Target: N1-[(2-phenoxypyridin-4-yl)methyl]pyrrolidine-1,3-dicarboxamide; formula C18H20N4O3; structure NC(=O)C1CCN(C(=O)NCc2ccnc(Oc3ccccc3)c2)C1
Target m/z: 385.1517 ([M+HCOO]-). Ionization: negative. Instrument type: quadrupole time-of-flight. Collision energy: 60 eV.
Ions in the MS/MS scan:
strong (>30%): 113.072
medium (5-30%): 70.030 93.037 170.062 111.056
weak (<5%): 92.050
